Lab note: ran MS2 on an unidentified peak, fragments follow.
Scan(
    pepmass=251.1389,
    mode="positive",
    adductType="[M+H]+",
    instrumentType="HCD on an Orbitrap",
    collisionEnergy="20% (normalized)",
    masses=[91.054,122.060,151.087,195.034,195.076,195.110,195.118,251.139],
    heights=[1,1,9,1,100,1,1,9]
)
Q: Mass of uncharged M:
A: 250.1317
Q: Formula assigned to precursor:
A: C13H19N2O3+
Q: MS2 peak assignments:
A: 195.076 C9H11N2O3+; 151.087 C8H11N2O+
Q: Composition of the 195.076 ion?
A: C9H11N2O3+
Q: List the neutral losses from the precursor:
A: C4H8 (butene) to 195.076, C5H8O2 (a Boc group, as isobutene + CO2) to 151.087
Q: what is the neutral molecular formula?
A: C13H18N2O3
Q: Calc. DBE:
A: 6
Q: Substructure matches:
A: carbamate, pyridine
Q: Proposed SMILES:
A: CC(C)(C)OC(=O)N1CCc2[nH]c(=O)ccc2C1
Q: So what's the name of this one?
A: tert-Butyl 2-oxo-1,2,7,8-tetrahydro-1,6-naphthyridine-6(5H)-carboxylate
